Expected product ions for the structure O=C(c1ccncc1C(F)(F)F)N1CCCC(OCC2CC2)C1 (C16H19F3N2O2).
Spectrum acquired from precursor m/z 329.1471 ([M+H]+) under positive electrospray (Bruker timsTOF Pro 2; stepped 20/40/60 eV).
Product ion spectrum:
[82.065,4] [128.031,5] [146.022,16] [148.038,100] [174.017,22] [257.090,17] [275.100,20] [329.147,96]
